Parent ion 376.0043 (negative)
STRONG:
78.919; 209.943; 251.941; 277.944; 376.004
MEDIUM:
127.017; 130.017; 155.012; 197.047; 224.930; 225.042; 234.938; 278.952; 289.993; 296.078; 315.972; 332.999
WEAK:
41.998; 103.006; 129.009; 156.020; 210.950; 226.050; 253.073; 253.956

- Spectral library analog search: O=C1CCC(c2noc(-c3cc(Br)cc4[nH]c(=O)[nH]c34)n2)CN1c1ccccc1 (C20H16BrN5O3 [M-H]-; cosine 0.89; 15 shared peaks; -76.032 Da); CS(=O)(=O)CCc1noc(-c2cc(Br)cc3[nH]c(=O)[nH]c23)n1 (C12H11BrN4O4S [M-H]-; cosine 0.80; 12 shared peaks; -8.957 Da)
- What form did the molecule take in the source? [M-H]-
- Neutral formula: C14H12BrN5O3
- What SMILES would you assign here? C1(=O)CCC(c2noc(-c3cc(Br)cc4[nH]c(=O)[nH]c34)n2)CN1
- So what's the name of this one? 6-bromo-4-[3-(6-oxopiperidin-3-yl)-1,2,4-oxadiazol-5-yl]-2,3-dihydro-1H-1,3-benzodiazol-2-one
- Instrument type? Orbitrap ID-X, MSn scans merged into one pseudo-MS2
- Which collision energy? merged NCE 20/30/40/60
